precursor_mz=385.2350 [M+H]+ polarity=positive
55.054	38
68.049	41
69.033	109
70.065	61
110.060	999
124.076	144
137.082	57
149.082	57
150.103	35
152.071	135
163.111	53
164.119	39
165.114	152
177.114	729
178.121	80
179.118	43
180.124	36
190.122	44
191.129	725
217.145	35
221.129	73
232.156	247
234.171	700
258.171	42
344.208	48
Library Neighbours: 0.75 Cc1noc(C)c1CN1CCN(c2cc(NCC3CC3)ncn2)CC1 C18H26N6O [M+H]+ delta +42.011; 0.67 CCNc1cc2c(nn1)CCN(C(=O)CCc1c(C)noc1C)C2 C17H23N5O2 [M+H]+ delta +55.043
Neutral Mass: 384.2274
Formula: C20H28N6O2
Fragments: 191.129 C10H15N4+; 177.114 C9H13N4+; 110.060 C6H8NO+
Groups: amide, piperazine
Name: 3-(3,5-DIMETHYL-1,2-OXAZOL-4-YL)-1-(4-{2-ETHYL-2H,3H-IMIDAZO[1,2-C]PYRIMIDIN-7-YL}PIPERAZIN-1-YL)PROPAN-1-ONE
Smiles: CCC1CN2C=NC(N3CCN(C(=O)CCc4c(C)noc4C)CC3)=CC2=N1
Instrument: Orbitrap ID-X
Collision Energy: NCE 60
